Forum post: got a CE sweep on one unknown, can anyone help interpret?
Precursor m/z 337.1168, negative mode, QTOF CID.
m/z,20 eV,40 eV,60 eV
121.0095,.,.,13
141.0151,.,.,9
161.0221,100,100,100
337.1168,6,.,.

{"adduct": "[M-H]-", "formula": "C17H17F3N2O2", "smiles": "CC(Oc1ccccc1C(F)(F)F)C(=O)NC(C)c1ccncc1", "name": "N-[1-(pyridin-4-yl)ethyl]-2-[2-(trifluoromethyl)phenoxy]propanamide"}
